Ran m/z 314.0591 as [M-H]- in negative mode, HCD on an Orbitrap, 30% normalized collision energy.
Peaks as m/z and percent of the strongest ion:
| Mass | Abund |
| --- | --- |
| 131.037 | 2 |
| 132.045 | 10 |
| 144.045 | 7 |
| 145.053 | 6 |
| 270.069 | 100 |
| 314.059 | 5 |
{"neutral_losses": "CO2 (carbon dioxide) to 270.069", "formula": "C17H14ClNO3", "smiles": "O=C(O)CN1C(=O)C(Cc2ccc(Cl)cc2)c2ccccc21"}
